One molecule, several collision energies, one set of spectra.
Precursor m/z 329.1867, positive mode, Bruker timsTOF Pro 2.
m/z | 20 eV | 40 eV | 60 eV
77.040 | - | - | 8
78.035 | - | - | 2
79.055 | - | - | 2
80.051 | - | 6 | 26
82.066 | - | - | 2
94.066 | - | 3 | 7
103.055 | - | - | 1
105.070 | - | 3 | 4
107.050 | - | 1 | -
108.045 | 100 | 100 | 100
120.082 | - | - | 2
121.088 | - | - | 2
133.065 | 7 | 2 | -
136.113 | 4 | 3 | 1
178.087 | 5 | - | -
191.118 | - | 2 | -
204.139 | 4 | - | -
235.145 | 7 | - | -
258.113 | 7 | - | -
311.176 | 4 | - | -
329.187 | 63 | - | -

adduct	[M+H]+
formula	C19H24N2O3
smiles	Cn1cccc1C(=O)N1CC(COc2ccccc2)OC(C)(C)C1
